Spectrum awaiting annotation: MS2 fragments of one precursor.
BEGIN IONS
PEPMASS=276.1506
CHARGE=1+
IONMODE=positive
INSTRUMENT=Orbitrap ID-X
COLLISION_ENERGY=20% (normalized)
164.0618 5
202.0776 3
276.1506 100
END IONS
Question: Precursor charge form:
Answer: [M+H]+
Question: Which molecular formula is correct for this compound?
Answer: C15H18FN3O
Question: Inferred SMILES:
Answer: CC1(C)CCC(CNc2ncnc3ccc(F)cc23)O1
